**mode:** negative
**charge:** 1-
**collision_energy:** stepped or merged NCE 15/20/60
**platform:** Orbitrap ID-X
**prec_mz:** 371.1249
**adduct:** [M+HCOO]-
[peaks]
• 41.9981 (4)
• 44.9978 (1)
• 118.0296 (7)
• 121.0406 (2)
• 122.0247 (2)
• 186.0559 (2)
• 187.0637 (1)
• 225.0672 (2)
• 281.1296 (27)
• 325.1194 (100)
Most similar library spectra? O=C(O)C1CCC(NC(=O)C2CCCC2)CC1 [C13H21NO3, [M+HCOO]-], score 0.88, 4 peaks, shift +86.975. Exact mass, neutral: 326.1267. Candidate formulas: C18H18N2O4 (+0.1 ppm), C13H19ClN6O2 (+2.7 ppm), C19H14N6 (-4.0 ppm), C11H20F6N2S (+4.8 ppm); 28 CHNOPSFCl formulas within 5 ppm. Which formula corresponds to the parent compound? C18H18N2O4. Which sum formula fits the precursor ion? C19H19N2O6-. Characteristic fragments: 41.9981 = cyanate. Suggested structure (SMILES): c1(C(=O)O)ccnc(C(=O)NC(c2ccc(OC)cc2)C2CC2)c1.
